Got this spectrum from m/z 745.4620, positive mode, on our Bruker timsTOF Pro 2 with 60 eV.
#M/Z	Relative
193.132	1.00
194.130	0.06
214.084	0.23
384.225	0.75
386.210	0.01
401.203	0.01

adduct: [2M+Na]+
formula: C20H31N3O3
fragments: 384.225 C20H31N3NaO3+, 214.084 C11H13NNaO2+, 193.132 C9H18N2NaO+
smiles: O=C(NCCc1cc(C)ccc1OC)N1CCCC1CN1CCOCC1
name: (2S)-N-[2-(2-methoxy-5-methylphenyl)ethyl]-2-[(morpholin-4-yl)methyl]pyrrolidine-1-carboxamide
